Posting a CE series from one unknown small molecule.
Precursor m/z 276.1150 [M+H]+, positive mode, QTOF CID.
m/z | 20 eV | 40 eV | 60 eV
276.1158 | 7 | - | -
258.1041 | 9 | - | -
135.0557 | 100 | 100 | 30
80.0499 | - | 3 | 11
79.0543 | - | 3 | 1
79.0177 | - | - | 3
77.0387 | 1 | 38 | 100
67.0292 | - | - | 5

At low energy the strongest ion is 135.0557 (C7H7N2O+), but at high energy 77.0387 (C6H5+) outgrows it.
- What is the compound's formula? C14H14FN3O2
- What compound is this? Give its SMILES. N(C(=O)c1cc(C2CC2)[nH]n1)c1ccc(F)cc1OC
